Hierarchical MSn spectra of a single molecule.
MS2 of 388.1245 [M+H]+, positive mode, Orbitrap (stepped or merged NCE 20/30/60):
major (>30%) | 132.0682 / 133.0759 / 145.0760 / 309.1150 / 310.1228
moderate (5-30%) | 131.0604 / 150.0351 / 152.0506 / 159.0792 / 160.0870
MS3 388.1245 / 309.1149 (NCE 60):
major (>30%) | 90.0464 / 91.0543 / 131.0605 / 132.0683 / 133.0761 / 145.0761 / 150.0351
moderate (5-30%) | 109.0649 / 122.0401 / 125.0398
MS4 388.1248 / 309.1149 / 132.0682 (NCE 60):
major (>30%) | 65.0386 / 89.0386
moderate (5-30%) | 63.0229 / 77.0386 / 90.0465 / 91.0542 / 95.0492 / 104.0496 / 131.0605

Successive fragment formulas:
C18H19FN5O2S+, minus CH5NOS gives C17H14FN4O+
formula	C18H18FN5O2S
smiles	COc1cc(F)ccc1-c1ncnc(Nc2cccc(CS(C)(=N)=O)c2)n1
name	Atuveciclib
